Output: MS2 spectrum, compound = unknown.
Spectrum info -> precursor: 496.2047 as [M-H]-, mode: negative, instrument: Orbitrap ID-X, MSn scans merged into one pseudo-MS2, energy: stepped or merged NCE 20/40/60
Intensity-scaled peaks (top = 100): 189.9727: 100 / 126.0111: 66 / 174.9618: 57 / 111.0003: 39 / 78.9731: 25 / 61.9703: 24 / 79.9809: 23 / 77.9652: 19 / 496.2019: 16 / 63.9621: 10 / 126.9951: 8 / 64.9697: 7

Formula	C24H36ClN3O4S
Smiles	CC(C)C(NC(=O)C1CCC(CNS(=O)(=O)c2ccc(Cl)cc2)CC1)C(=O)N1CCCCC1
